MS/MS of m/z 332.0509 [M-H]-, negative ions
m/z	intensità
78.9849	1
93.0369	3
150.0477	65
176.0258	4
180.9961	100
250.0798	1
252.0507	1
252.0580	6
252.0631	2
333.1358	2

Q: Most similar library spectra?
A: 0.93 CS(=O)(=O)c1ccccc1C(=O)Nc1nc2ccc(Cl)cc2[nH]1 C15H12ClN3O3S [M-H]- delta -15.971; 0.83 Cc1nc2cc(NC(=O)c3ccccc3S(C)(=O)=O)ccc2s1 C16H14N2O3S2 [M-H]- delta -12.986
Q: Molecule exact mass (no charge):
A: 333.0583
Q: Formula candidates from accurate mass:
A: C15H12FN3O3S (-0.5 ppm), C9H20ClN3O4S2 (-0.6 ppm), C10H13ClFN7OS (+2.1 ppm), C17H13ClFNO3 (+4.1 ppm), C23H11NS (-9.1 ppm); 86 CHNOPSFCl formulas within 10 ppm
Q: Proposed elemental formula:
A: C15H12FN3O3S
Q: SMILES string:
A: CS(=O)(=O)c1ccccc1C(=O)Nc1nc2ccc(F)cc2[nH]1
Q: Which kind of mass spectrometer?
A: Bruker timsTOF Pro 2
Q: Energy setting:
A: stepped 20/40/60 eV
Q: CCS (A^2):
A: 173.2
